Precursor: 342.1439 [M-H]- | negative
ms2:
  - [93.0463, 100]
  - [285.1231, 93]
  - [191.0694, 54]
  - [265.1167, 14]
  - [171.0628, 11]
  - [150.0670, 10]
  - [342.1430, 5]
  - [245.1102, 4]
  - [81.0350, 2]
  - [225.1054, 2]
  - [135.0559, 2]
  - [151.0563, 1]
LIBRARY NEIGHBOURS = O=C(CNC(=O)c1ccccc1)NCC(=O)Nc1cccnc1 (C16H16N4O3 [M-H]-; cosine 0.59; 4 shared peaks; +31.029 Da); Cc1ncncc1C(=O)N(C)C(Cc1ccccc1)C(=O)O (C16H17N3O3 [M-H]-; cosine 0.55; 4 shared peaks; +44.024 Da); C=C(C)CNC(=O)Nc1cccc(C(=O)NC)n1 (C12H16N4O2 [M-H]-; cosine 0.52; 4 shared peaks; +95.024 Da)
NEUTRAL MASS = 343.1508
CANDIDATE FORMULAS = C16H20F3N3O2 (+1.2 ppm), C14H25N5OS2 (+3.3 ppm), C18H21N3O4 (-5.9 ppm), C11H21N9O2S (-7.9 ppm), C13H24F3N3O2S (-8.6 ppm); 52 CHNOPSFCl formulas within 10 ppm
FORMULA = C16H20F3N3O2
FRAGMENTS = 285.1231 C14H16F3N2O-, 191.0694 C9H10F3O-, 171.0628 C9H9F2O-, 150.0670 C7H8N3O-, 93.0463 C5H5N2-
GROUPS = amide, pyridine, trifluoromethyl
SMILES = CNC(=O)c1cccc(NC(=O)CC2CCC(C(F)(F)F)CC2)n1
INSTRUMENT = Bruker timsTOF Pro 2
COLLISION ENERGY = 40 eV
CCS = 184.1
